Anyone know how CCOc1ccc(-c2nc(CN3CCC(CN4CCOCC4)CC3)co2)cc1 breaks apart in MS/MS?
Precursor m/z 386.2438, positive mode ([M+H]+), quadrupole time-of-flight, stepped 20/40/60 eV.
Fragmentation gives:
Peak m/z: 299.1774, 147.0814, 202.0874, 119.0499, 386.2451, 174.0924, 91.0549, 146.0610
rel_int: 999, 551, 328, 216, 202, 163, 80, 43
ion: C18H23N2O2+, -, C12H12NO2+, C8H7O+, C22H32N3O3+, C11H12NO+, C7H7+, C9H8NO+
